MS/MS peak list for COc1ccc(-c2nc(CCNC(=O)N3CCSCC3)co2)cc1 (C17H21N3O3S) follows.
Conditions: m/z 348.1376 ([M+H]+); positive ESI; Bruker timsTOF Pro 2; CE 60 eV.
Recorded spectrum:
abundant (above 30% of base peak):
134.0611
less abundant (5-30%):
91.0554, 104.0535, 115.0550, 119.0373, 131.0736, 132.0577, 133.0652, 135.0444, 147.0811, 159.0685, 174.0920
Ion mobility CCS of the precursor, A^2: 184.4
